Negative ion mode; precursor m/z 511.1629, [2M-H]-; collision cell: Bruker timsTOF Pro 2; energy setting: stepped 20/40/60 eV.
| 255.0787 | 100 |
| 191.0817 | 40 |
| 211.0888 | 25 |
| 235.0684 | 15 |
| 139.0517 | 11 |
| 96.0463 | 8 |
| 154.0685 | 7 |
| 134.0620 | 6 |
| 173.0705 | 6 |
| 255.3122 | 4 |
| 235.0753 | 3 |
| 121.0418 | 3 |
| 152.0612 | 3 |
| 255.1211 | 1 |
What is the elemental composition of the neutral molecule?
C11H13FN2O4
Connectivity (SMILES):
Cc1noc(C)c1C(=O)N1CCC(F)(C(=O)O)C1
